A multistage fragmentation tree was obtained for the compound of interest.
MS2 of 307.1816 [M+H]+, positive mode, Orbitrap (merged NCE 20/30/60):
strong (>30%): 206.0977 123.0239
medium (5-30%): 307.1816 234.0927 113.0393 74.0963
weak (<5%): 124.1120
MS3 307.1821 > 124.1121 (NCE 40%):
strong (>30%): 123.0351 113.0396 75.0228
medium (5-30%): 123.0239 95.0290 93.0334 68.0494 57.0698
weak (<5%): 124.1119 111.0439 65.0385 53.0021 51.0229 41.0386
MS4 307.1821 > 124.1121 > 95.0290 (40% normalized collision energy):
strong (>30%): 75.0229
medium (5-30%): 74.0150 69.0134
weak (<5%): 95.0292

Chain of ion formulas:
C17H24FN2O2+ -(C9H10FNO2)-> C8H14N+
Formula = C17H23FN2O2
Name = N-butyl-1-(2-fluorobenzoyl)piperidine-4-carboxamide
Smiles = CCCCNC(=O)C1CCN(C(=O)c2ccccc2F)CC1
